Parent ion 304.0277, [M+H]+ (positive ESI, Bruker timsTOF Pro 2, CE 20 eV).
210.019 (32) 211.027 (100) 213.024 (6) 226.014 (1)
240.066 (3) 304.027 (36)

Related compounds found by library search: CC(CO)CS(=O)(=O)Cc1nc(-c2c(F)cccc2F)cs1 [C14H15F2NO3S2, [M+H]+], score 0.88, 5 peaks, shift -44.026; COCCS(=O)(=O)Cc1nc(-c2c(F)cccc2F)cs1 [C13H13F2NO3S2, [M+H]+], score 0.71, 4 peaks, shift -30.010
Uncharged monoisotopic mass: 303.0199
Provide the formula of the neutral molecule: C12H11F2NO2S2
Main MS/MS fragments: 210.019 C10H6F2NS+
Which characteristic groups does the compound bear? sulfone, benzene ring, thiazole, aryl fluoride
Please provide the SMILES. CCS(=O)(=O)Cc1nc(-c2c(F)cccc2F)cs1
